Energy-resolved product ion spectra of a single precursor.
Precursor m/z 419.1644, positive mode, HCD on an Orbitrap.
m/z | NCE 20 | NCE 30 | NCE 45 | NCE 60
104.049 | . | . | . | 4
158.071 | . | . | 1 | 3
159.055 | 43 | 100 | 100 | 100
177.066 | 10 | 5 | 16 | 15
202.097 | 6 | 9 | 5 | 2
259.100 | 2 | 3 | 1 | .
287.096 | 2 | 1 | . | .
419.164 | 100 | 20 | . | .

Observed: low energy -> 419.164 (C22H23N6OS+) base peak; high energy -> 159.055 (C9H7N2O+) base peak.
Question: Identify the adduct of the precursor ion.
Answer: [M+H]+
Question: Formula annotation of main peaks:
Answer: 159.055 C9H7N2O+
Question: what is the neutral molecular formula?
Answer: C22H22N6OS
Question: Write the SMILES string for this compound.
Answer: c1ccc2c(C(=O)N3CCN(c4ccc(-c5nc(C)cs5)cn4)CC3)nn(C)c2c1
Question: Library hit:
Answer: 1-METHYL-3-{4-[5-(4-METHYL-1,3-THIAZOL-2-YL)PYRIDIN-2-YL]PIPERAZINE-1-CARBONYL}-1H-INDAZOLE
